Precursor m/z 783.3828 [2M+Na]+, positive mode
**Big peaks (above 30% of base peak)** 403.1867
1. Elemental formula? C20H24N6O2
2. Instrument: Bruker timsTOF Pro 2
3. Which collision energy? stepped 20/40/60 eV
4. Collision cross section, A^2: 275.9
